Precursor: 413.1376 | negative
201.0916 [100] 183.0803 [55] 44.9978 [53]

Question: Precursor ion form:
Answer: [M+Cl]-
Question: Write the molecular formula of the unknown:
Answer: C20H26O7
Question: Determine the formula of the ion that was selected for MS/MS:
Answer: C20H26ClO7-
Question: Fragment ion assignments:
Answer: 201.0916 C13H13O2-, 44.9978 CHO2-
Question: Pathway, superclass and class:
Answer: Terpenoids / Sesquiterpenoids / Germacrane sesquiterpenoids
Question: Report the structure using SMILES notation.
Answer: C=C1C(=O)OC2C=C(CO)CCC=C(C=O)C(O)C(OC(=O)C(C)CC)C12
Question: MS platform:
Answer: Orbitrap ID-X
Question: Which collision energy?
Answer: NCE 30%
